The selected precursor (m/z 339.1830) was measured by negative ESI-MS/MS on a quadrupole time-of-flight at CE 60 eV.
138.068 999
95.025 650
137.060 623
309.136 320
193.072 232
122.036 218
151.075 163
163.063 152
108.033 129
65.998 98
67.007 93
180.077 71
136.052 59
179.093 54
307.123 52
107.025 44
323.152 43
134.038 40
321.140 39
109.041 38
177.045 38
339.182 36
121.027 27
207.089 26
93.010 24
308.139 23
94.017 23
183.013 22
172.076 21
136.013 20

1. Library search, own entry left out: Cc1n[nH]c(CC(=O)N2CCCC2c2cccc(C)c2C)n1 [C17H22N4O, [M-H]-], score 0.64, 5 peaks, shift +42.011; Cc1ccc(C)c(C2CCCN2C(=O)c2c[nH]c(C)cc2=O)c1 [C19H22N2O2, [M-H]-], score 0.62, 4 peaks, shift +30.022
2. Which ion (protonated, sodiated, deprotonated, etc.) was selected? [M-H]-
3. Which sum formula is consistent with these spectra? C19H24N4O2
4. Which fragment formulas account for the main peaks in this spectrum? 309.136 C17H17N4O2-; 138.068 C6H8N3O-; 95.025 C4H3N2O-
5. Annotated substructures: amide, benzene ring, pyrrolidine, pyrimidine
6. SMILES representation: CCc1ccc(C2CCN(C(=O)c3cc(O)nc(N(C)C)n3)C2)cc1
